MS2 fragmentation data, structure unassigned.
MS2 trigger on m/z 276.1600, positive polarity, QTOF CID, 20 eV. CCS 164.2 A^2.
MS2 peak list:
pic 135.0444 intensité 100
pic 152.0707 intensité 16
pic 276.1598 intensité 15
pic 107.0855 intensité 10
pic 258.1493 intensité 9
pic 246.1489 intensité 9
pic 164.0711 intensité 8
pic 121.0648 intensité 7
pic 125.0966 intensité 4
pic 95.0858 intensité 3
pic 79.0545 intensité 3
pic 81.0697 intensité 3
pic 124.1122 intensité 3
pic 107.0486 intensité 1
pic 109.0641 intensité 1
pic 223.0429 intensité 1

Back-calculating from [M+H]+, 276.1600 - 1.0073 yields a neutral mass of 275.1527 Da.
Only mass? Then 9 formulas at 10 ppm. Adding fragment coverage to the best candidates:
C9H21N7OS -0.4 ppm, 99%
C16H21NO3 +2.1 ppm, 99%
C11H22ClN5O +5.2 ppm, 95%
C10H22N5O2P +5.9 ppm, 39%
C9H18FN7O2 +7.7 ppm, 39%
Tied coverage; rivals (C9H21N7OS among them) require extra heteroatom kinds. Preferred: C16H21NO3, +2.1 ppm, RDBE 7.
Can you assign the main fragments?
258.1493 C16H20NO2+, loss of water (H2O)
246.1489 C15H20NO2+, loss of formaldehyde (CH2O)
152.0707 C8H10NO2+, loss of C8H12O
135.0444 C8H7O2+, loss of C8H15NO; methylenedioxybenzyl or methoxybenzoyl
107.0855 C8H11+, loss of C8H11NO3
Answer: 3-methoxy-N-({6-oxaspiro[2.5]octan-1-yl}methyl)benzamide; C16H21NO3; COc1cccc(C(=O)NCC2CC23CCOCC3)c1
